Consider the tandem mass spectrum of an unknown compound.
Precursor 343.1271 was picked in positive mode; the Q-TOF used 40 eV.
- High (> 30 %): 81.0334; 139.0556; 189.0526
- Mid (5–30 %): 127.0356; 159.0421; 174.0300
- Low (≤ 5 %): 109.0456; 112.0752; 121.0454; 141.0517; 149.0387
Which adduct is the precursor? [M+H]+. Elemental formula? C16H17F3N2O3. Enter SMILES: COc1ccc(C(NC(=O)N(C)Cc2ccco2)C(F)F)cc1F.
